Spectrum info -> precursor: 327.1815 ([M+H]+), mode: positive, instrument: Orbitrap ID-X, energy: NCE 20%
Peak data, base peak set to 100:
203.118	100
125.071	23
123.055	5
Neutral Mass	326.1743
Formula	C18H22N4O2
Groups	amide, pyridine, pyrimidine
Smiles	Cc1cc(C)nc(OC2CCC(NC(=O)c3cccnc3)CC2)n1
